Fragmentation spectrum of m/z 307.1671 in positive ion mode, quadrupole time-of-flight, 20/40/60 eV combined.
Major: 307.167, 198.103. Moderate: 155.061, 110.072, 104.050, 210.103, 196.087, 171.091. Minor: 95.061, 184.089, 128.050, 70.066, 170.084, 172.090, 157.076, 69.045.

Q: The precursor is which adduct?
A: [M+H]+
Q: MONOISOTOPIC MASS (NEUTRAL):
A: 306.1593
Q: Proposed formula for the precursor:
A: C17H19N6+
Q: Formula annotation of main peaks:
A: 198.103 C12H12N3+; 155.061 C10H7N2+; 110.072 C5H8N3+
Q: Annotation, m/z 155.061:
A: C10H7N2+
Q: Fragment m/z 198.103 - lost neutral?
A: C5H7N3
Q: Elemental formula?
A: C17H18N6
Q: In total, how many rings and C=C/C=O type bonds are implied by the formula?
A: 12
Q: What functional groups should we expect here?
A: aniline nitrogen; benzene ring; pyrimidine
Q: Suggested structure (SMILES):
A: CCc1nnc2n1CCN(c1ccnc(-c3ccccc3)n1)C2
